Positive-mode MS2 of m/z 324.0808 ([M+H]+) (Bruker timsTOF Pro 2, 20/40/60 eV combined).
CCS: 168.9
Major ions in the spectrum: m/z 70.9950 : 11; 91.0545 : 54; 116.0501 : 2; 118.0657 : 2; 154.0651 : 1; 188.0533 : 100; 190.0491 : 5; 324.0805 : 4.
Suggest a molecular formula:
C17H13N3O2S
Candidate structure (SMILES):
O=c1oc2cccnc2n1Cc1csc(Cc2ccccc2)n1
